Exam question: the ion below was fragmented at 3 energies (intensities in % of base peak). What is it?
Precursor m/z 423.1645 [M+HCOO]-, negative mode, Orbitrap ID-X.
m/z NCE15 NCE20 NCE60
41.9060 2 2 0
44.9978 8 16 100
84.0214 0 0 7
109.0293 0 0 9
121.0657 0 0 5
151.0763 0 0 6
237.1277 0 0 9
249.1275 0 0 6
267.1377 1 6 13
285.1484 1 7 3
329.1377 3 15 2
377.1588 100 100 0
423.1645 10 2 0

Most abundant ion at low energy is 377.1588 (C20H25O7-); at high energy it is 44.9978 (CHO2-).
What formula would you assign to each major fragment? 377.1588 C20H25O7-, 329.1377 C19H21O5-, 267.1377 C18H19O2-, 44.9978 CHO2-. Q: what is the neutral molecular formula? C20H26O7. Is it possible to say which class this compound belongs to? Lactones / Gamma butyrolactones. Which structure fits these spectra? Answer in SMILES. C1C(c2ccoc2)OC(=O)C12C(C)CC1OCC3(O)CCC(O)C2C13CO. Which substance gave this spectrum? challenge-201.
